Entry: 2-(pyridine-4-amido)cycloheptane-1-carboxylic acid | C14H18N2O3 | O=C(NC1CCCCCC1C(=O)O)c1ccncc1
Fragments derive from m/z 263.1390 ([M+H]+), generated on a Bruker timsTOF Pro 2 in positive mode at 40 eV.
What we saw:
{"x": [78.0337, 79.0418, 80.0496, 95.0607, 95.0857, 96.0446, 105.0445, 106.0291, 108.0445, 121.0400, 123.0556, 124.0400, 135.0560, 149.0350, 189.1393, 190.1232, 217.1332, 245.1297, 263.1409], "intensity": [11, 16, 38, 15, 12, 8, 14, 31, 8, 11, 91, 11, 3, 100, 6, 5, 7, 7, 12]}
Collision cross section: 167.8
